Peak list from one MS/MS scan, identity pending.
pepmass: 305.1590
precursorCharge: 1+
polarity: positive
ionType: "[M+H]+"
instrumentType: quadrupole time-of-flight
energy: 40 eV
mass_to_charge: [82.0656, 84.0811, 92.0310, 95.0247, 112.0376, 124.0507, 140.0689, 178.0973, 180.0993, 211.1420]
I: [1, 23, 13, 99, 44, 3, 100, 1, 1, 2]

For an [M+H]+ ion, the uncharged species has mass 305.1590 - 1.0073 = 304.1517 Da.
Got 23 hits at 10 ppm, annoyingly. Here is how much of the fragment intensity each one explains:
C13H19F3N4O +2.1 ppm, 100%
C9H21N8O2P -2.6 ppm, 100%
C15H20N4O3 -6.0 ppm, 100%
C10H20N6O5 +7.3 ppm, 100%
C12H21FN4O4 -9.7 ppm, 100%
In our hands C13H19F3N4O and C15H20N4O3 covered the product ions equally; we went with C13H19F3N4O (+2.1 ppm, RDBE 5).
Main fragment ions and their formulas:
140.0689 C5H9F3N+, loss of C8H11N3O
112.0376 C3H5F3N+, loss of C10H15N3O
95.0247 C4H3N2O+, loss of C9H17F3N2
92.0310 C3H4F2N+, loss of C10H16FN3O
84.0811 C5H10N+, loss of C8H10F3N3O
Formula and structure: C13H19F3N4O; CCN(CC1CCN(C(=O)c2cc[nH]n2)C1)CC(F)(F)F
